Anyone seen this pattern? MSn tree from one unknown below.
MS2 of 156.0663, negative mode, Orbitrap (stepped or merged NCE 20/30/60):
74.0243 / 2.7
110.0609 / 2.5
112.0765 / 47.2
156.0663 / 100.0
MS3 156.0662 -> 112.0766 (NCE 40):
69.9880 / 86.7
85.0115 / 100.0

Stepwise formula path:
C7H10NO3- -(CO2)-> C6H10NO-
{"adduct": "[M-H]-", "formula": "C7H11NO3", "smiles": "CC1CC1C(=O)NCC(=O)O"}
